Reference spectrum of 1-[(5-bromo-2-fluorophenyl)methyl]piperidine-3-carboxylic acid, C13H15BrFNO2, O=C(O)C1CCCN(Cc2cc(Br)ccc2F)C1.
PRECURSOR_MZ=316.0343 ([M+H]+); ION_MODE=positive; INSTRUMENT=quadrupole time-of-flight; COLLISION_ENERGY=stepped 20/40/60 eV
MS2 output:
+++ (30-100%)	316.035 186.956
++ (5-30%)	270.029 108.038 107.030
+ (0-5%)	298.024 128.071
Ion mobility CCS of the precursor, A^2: 162.7
